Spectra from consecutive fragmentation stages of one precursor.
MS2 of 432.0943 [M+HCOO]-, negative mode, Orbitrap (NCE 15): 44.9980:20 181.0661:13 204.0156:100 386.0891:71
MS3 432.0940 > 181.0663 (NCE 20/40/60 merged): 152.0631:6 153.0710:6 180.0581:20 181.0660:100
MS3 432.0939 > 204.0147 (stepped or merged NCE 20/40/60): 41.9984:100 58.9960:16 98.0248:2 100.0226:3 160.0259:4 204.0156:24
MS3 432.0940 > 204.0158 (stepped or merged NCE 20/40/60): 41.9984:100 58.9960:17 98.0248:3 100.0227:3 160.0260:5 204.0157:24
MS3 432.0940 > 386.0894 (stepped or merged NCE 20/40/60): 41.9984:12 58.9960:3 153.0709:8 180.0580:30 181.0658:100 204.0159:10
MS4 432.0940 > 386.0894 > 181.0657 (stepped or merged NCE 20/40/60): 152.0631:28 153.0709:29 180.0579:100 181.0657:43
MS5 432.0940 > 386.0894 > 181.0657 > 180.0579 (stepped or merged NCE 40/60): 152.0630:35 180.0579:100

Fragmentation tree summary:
C21H22NO5S2- -(C8H13NO4S2)-> C13H9O-
C21H22NO5S2- -(C14H12O3)-> C7H10NO2S2-
C21H22NO5S2- -(C14H12O3)-> C7H10NO2S2-
C21H22NO5S2- -(CH2O2)-> C20H20NO3S2- -(C7H11NO2S2)-> C13H9O- -(H)-> C13H8O-
1. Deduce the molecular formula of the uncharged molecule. C20H21NO3S2
2. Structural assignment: O=C(NCC1(O)CSCCSC1)C1c2ccccc2Oc2ccccc21
3. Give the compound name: N-[(6-hydroxy-1,4-dithiepan-6-yl)methyl]-9H-xanthene-9-carboxamide
